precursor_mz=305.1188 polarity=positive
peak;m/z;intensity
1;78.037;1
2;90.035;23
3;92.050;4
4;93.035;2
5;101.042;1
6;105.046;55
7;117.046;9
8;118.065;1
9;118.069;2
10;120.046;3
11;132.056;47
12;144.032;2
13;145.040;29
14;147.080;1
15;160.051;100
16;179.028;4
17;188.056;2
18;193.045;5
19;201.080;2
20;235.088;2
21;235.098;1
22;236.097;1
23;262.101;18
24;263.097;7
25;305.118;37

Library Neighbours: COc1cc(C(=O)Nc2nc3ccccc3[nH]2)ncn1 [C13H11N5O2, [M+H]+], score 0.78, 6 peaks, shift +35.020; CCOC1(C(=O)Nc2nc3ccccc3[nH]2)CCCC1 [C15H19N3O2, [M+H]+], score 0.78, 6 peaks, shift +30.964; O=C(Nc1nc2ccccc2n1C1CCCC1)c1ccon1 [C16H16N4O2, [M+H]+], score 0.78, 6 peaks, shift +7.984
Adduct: [M+H]+
Formula: C13H16N6OS
Precursor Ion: C13H17N6OS+
Smiles: Nc1nnnn1-c1cccc(C(=O)N2CCCSCC2)c1
Instrument: Bruker timsTOF Pro 2
Collision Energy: 20/40/60 eV combined
Ccs: 200.8
